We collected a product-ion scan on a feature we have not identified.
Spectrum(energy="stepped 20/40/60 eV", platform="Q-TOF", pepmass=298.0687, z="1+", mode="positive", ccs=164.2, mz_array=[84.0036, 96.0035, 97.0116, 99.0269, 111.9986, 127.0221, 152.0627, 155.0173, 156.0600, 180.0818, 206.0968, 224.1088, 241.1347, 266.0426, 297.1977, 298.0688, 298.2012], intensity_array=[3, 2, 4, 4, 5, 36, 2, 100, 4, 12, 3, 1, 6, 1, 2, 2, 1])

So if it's [M+H]+, the molecule itself is 298.0687 - 1.0073 = 297.0614 Da.
Within 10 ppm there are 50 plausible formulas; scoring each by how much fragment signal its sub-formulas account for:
C7H10F3N7OS -1.8 ppm, 95%
C10H20NO3PS2 -2.7 ppm, 95%
C12H15N3O2S2 +2.9 ppm, 95%
C17H12FNOS -3.2 ppm, 95%
C8H15N3O7S -5.5 ppm, 95%
Fragment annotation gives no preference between C12H15N3O2S2 and C8H15N3O7S; C12H15N3O2S2 is the formula (+2.9 ppm, RDBE 7).
Fragment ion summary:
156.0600 C6H10N3S+, loss of C6H6O2S
155.0173 C7H7O2S+, loss of C5H9N3S
127.0221 C6H7OS+, loss of C6H9N3OS
99.0269 C5H7S+, loss of C7H9N3O2S
97.0116 C5H5S+, loss of C7H11N3O2S
84.0036 C4H4S+, loss of C8H12N3O2S
Parts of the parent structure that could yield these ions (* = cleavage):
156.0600 *CSc1nnc(CCC)[nH]1
155.0173 *Cc1ccc(C(=O)OC)s1
127.0221 *Cc1ccc(C(*)=O)s1
99.0269 *Cc1ccc(*)s1
Result: methyl 5-{[(5-propyl-4H-1,2,4-triazol-3-yl)sulfanyl]methyl}thiophene-2-carboxylate | C12H15N3O2S2 | CCCc1nnc(SCc2ccc(C(=O)OC)s2)[nH]1
